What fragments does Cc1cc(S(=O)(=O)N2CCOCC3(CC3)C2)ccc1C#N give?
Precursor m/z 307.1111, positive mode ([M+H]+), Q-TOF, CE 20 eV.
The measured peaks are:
'82.0658': 0.122
'83.0734': 0.167
'96.0812': 0.402
'116.0495': 0.190
'127.0997': 0.909
'180.0119': 0.372
'223.0542': 1.000
'241.0654': 0.130
